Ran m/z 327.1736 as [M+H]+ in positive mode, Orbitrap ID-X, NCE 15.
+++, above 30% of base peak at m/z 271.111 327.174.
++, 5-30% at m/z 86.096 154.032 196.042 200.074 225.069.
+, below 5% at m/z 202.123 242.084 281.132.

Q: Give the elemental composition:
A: C16H26N2O3S
Q: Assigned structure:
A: CCOC(=O)c1cc(CC)sc1NC(=O)CCNC(C)(C)C
